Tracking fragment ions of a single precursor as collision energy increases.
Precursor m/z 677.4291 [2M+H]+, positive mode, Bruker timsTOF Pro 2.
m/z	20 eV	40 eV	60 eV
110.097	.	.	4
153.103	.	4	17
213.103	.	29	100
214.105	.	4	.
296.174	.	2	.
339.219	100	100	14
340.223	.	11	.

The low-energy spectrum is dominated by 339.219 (C20H27N4O+), the high-energy spectrum by 213.103 (C13H13N2O+).
Q: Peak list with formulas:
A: 339.219 C20H27N4O+, 213.103 C13H13N2O+, 153.103 C8H13N2O+
Q: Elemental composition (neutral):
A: C20H26N4O
Q: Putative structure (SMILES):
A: Cc1cc(C(=O)N2CCC3(CN(C)C3)C2)c(C)n1Cc1ccncc1
